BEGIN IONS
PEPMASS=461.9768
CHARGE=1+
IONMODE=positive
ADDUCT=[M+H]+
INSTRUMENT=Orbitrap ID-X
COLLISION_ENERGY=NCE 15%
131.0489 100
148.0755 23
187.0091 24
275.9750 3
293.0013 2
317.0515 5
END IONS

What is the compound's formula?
C18H15Cl4N3OS
Which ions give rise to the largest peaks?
187.0091 C7H8ClN2S+, 148.0755 C9H10NO+, 131.0489 C9H7O+
What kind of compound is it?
Phenylpropanoids and polyketides > Cinnamic acids and derivatives > Cinnamic acid amides
Give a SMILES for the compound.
O=C(C=Cc1ccccc1)NC(NC(=S)Nc1ccc(Cl)cc1)C(Cl)(Cl)Cl
